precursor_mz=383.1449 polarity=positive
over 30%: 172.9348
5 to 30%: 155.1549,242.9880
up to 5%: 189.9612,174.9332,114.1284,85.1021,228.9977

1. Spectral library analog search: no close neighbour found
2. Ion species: [M+H]+
3. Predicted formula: C17H27BrN4O
4. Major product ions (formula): 242.9880 C7H8BrN4O+, 172.9348 C4H2BrN2O+, 155.1549 C9H19N2+
5. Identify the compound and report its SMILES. C(=O)(c1nn(C(C)(C)C)cc1Br)N(CCC#N)CC(CC)CC
6. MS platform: Bruker timsTOF Pro 2
7. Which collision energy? 40 eV
8. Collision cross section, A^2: 184.0
